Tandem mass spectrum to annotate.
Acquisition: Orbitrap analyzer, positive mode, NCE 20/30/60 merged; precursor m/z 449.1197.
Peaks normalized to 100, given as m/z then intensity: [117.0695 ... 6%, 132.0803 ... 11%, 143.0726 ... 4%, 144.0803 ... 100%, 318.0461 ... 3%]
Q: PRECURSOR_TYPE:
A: [M+H]+
Q: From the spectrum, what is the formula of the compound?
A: C21H24N2O5S2
Q: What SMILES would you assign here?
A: c1cc(S(=O)(=O)C2CS(=O)(=O)CC2NCCc2c[nH]c3ccccc23)ccc1OC
